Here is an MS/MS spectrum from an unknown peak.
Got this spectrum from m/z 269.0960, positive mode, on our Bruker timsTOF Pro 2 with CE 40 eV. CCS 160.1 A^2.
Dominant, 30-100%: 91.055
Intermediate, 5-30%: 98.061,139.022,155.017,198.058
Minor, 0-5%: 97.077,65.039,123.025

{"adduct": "[M+H]+", "formula": "C12H16N2O3S", "smiles": "Cc1ccc(S(=O)(=O)N2CCNC(=O)CC2)cc1", "name": "1-(4-methylbenzenesulfonyl)-1,4-diazepan-5-one"}
